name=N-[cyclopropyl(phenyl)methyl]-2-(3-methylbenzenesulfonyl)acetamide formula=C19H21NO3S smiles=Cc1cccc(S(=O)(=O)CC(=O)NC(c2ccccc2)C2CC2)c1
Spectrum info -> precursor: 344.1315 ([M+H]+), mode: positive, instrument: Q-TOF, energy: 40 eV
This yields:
91.0548   69 C7H7+
103.0550   2 C8H7+
106.0656   4 C7H8N+
115.0548   4 C9H7+
116.0626   13 C9H8+
129.0705   14 C10H9+
131.0863   100 C10H11+
148.1128   20 C10H14N+
155.0169   2 C7H7O2S+
Ion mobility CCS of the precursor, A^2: 183.7
